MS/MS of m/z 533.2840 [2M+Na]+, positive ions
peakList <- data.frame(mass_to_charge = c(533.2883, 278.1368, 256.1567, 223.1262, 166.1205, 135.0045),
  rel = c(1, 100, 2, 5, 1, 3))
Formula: C13H21NO4. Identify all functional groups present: carboxylic acid; amide; methoxy. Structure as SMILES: COC1(C)CC(NC(=O)C2CC2C(=O)O)C1(C)C. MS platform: Bruker timsTOF Pro 2. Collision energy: 20/40/60 eV combined. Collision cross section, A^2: 223.3.
